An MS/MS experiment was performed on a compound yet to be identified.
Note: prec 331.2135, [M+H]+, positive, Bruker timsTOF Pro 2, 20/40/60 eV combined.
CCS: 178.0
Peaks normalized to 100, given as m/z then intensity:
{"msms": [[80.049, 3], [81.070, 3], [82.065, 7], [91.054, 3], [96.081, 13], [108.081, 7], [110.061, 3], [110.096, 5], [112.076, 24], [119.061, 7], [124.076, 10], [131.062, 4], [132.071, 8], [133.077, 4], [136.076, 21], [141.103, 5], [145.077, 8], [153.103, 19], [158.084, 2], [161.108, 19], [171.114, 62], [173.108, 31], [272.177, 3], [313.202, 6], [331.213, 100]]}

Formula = C18H26N4O2
Smiles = CCCn1c(CN2CCCC(O)(CC(N)=O)C2)nc2ccccc21
